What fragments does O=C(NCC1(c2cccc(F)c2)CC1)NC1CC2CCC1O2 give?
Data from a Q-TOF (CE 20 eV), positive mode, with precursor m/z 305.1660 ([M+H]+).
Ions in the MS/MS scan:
79.0549: 26, 96.0813: 27, 97.0652: 60, 114.0919: 999, 166.1032: 65, 305.1664: 117
